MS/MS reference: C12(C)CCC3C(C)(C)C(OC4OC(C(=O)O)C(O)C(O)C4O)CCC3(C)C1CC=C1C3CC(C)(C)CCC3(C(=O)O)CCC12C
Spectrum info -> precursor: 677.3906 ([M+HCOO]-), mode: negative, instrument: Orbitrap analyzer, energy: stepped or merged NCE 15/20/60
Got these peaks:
57.034 23 C3H5O-
59.013 9 C2H3O2-
71.013 11 C3H3O2-
72.993 9 C2HO3-
75.008 92 C2H3O3-
85.029 100 C4H5O2-
95.013 13 C5H3O2-
99.008 7 C4H3O3-
113.024 40 C5H5O3-
455.350 11 C30H47O3-
631.384 50 C36H55O9-
